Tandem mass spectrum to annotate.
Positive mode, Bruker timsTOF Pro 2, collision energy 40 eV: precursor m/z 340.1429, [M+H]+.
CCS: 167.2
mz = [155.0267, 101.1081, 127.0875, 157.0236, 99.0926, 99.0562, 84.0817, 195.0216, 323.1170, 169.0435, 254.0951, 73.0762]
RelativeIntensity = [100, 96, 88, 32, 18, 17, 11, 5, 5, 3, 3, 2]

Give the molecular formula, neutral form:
C16H22ClN3O3
Proposed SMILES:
c1(CCC(=O)N2CCCN(C(N)=O)CC2)ccc(OC)c(Cl)c1
Best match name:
4-[3-(3-chloro-4-methoxyphenyl)propanoyl]-1,4-diazepane-1-carboxamide
